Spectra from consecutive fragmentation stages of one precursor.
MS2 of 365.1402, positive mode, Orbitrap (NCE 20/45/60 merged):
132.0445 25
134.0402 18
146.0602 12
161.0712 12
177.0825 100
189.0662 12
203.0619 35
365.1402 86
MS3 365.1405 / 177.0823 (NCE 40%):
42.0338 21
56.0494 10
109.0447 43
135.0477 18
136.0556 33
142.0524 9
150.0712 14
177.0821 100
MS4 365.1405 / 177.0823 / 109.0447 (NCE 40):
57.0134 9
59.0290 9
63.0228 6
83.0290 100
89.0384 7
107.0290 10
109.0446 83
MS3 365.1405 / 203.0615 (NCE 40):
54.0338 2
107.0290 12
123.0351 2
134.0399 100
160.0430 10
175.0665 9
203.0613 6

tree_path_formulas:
C20H18FN4O2+, minus C10H8N2O2 gives C10H10FN2+
C20H18FN4O2+, minus C9H10N2O gives C11H8FN2O+
Determine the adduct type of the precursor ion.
[M+H]+
MolecularFormula:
C20H17FN4O2
Candidate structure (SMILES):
Cn1nc(-c2ccc(F)cc2)cc1C(=O)Nc1ccc2c(c1)C(=O)NCC2
